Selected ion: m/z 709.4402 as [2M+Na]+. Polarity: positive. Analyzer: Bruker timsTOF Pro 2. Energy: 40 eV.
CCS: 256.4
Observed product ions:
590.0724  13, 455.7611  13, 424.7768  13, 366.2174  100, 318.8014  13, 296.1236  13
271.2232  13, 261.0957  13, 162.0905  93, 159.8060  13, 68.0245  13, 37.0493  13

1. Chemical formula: C20H29N3O2
2. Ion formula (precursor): C40H58N6NaO4+
3. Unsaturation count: 8
4. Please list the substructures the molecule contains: lactam, urea, benzene ring
5. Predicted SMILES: O=C1CCN(C(=O)NCCc2ccc(C3CCCCC3)cc2)CCN1
